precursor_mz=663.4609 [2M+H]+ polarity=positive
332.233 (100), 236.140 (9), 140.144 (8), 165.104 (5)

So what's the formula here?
C19H29N3O2
Assign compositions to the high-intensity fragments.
332.233 C19H30N3O2+, 236.140 C12H18N3O2+, 165.104 C9H13N2O+, 140.144 C9H18N+
Annotation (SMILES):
CCNC(=O)c1cccc(NC(=O)CN(C)C2CCC(C)CC2)c1
Substance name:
N-ethyl-3-{2-[methyl(4-methylcyclohexyl)amino]acetamido}benzamide
Which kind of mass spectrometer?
Bruker timsTOF Pro 2
Which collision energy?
40 eV
CCS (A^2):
268.6
